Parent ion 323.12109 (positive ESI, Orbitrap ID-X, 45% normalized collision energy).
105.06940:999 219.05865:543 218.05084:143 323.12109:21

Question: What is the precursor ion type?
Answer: [M+H]+
Question: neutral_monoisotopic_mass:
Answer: 322.1140
Question: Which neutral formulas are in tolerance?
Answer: C11H14N8O4 (0.0 ppm), C19H18N2OS (-0.5 ppm), C16H16F2N2O3 (+2.8 ppm), C21H19ClO (+4.3 ppm); 30 CHNOPSFCl formulas within 5 ppm
Question: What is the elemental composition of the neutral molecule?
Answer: C19H18N2OS
Question: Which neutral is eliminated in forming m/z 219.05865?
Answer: C8H8
Question: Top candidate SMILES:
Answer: COc1ccc(-c2ccc(SCc3ccccc3C)nn2)cc1
